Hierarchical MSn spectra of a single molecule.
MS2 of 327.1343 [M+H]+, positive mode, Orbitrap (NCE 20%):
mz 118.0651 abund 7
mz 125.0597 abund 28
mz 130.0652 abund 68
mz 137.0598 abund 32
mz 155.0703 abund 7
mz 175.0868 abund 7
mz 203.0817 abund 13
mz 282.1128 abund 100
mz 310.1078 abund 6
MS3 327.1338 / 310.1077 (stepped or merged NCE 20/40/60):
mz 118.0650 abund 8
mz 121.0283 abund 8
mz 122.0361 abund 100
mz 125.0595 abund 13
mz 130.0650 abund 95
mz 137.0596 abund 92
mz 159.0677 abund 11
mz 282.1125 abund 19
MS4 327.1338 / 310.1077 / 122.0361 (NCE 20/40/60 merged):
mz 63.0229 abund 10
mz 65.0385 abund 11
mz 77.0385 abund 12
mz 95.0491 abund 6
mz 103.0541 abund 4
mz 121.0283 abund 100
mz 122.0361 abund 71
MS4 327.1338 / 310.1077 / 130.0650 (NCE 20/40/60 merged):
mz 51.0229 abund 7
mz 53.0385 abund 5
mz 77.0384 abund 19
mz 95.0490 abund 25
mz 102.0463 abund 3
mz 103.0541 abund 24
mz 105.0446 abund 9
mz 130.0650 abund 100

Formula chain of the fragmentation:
C18H19N2O4+, minus H3N gives C18H16NO4+, minus C11H10NO2 gives C7H6O2+
C18H19N2O4+, minus H3N gives C18H16NO4+, minus C9H8O4 gives C9H8N+
{"formula": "C18H18N2O4", "smiles": "COc1ccccc1OCC(=O)N1c2ccccc2CC1C(N)=O"}
